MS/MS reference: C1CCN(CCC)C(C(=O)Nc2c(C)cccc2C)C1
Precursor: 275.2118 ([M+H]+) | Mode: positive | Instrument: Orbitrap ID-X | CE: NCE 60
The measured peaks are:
# mz,Relative intensity,assignment
56.049,6,C3H6N+
84.080,31,C5H10N+
98.096,9,C6H12N+
126.127,100,C8H16N+
